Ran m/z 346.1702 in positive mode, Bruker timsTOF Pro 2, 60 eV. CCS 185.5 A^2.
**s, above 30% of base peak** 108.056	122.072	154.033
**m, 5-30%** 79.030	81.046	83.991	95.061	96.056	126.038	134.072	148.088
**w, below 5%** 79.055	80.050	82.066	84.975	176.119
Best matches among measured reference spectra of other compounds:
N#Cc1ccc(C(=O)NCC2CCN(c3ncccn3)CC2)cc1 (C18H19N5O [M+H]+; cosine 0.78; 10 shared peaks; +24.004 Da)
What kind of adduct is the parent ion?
[M+H]+
Molecular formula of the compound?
C17H23N5OS
Give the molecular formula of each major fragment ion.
154.033 C7H8NOS+; 126.038 C6H8NS+; 122.072 C6H8N3+; 108.056 C5H6N3+; 83.991 C3H2NS+
In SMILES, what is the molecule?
n1cccnc1N1CCCC(CNC(=O)c2csc(C(C)C)n2)C1
